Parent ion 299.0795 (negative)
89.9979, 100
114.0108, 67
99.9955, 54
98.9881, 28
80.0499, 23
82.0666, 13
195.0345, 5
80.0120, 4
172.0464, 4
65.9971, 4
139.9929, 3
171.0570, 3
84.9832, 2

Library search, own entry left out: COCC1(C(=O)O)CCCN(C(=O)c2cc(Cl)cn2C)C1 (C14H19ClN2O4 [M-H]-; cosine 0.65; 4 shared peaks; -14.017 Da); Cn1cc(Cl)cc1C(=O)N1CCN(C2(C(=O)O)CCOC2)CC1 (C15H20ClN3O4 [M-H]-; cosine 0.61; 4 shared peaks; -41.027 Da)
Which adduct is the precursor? [M-H]-
Formula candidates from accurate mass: C11H21FO4S2 (+0.8 ppm), C14H18ClFN2S (+1.5 ppm), C13H17ClN2O4 (-3.0 ppm); 49 CHNOPSFCl formulas within 10 ppm
So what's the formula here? C13H17ClN2O4
Fragment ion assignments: 114.0108 C5H5ClN-, 99.9955 C4H3ClN-, 89.9979 C5NO-
Output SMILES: COCC1(C(=O)O)CCCN1C(=O)c1cc(Cl)cn1C
Which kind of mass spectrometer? Bruker timsTOF Pro 2
Which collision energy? 60 eV
Collision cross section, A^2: 165.2
